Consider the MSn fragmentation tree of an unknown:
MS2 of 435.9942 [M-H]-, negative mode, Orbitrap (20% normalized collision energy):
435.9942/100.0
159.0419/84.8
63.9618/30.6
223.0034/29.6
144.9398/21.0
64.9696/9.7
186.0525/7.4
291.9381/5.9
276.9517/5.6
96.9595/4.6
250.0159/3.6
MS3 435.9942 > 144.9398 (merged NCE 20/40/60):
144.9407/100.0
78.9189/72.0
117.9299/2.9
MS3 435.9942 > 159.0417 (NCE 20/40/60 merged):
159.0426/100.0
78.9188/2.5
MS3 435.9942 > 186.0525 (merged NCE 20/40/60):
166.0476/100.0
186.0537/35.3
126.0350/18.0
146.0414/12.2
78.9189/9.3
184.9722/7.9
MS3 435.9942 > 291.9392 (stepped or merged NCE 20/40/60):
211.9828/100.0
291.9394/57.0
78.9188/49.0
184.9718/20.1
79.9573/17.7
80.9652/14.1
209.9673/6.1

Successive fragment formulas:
C15H14BrF3N3O2S- -(C12H12F3NO2S)-> C3H2BrN2-
Question: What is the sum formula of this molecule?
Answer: C15H15BrF3N3O2S
Question: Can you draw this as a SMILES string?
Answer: O=S(=O)(Cc1ccc(C(F)(F)F)cc1)N1CC(Cn2cc(Br)cn2)C1
